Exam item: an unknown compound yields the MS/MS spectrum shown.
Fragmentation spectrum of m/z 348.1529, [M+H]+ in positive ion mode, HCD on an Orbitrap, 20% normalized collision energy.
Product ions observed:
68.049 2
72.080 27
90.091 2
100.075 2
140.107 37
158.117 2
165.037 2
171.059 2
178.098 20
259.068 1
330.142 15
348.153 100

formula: C15H20F3N3O3
smiles: c1(C(=O)NCC2(CO)COCC(C)N2C)ccnc(C(F)(F)F)c1
